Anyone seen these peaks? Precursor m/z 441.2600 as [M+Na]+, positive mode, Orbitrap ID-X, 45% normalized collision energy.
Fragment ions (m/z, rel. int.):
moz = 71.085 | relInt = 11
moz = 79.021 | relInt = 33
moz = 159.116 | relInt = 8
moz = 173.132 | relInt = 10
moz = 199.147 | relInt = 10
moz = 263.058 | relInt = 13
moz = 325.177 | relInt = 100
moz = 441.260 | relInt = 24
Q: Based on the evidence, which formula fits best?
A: C25H38O5
Q: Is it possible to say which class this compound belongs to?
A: Organoheterocyclic compounds > Lactones
Q: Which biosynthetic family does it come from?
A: Polyketides / Cyclic polyketides
Q: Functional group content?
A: ester; lactone; alcohol
Q: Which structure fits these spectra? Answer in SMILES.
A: CCC(C)(C)C(=O)OC1CC(C)C=C2C=CC(C)C(CCC3CC(O)CC(=O)O3)C21
Q: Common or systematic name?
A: simvastatin
